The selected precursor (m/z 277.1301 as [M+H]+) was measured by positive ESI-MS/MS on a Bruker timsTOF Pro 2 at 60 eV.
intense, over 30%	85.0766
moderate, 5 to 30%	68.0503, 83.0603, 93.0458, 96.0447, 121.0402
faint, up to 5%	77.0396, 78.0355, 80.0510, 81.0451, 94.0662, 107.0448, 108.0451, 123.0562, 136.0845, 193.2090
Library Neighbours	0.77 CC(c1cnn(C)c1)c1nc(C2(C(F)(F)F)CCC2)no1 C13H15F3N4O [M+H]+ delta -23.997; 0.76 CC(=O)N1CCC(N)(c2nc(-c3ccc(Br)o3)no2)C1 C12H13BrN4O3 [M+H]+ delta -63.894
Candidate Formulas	C13H16N4O3 (+2.1 ppm), C7H18F2N4O5 (-6.2 ppm), C12H20O7 (+7.0 ppm); 16 CHNOPSFCl formulas within 10 ppm
Formula	C13H16N4O3
Smiles	CC(=O)N1CCC(N)(c2nc(-c3ccc(C)o3)no2)C1
Name	1-{3-amino-3-[3-(5-methylfuran-2-yl)-1,2,4-oxadiazol-5-yl]pyrrolidin-1-yl}ethan-1-one
